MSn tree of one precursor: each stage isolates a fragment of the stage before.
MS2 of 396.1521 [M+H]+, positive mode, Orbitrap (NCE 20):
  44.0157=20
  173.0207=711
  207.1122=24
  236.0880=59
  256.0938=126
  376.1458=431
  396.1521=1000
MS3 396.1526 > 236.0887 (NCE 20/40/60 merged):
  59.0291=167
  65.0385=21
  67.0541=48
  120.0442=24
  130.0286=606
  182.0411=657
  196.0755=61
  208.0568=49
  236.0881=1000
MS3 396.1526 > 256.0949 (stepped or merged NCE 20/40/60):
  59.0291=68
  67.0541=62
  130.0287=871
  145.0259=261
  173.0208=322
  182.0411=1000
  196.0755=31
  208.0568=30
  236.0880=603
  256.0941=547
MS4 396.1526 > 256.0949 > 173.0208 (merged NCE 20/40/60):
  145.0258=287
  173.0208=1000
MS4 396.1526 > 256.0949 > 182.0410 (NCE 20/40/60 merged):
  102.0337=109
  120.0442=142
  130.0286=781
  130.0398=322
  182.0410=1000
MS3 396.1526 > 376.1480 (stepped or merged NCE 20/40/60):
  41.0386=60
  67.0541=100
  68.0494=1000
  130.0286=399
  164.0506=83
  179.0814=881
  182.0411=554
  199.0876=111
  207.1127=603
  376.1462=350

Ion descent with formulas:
C19H21F3N3O3+ -(C6H8N2O2)-> C13H13F3NO+ -(C5H9N)-> C8H4F3O+
C19H21F3N3O3+ -(C6H8N2O2)-> C13H13F3NO+ -(C4H7F)-> C9H6F2NO+
C19H21F3N3O3+ -(FH)-> C19H20F2N3O3+
Give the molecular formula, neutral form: C19H20F3N3O3
Top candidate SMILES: O=C(c1ccccc1C(F)(F)F)N1CCC(N2CC(=O)N(C3CC3)C2=O)CC1
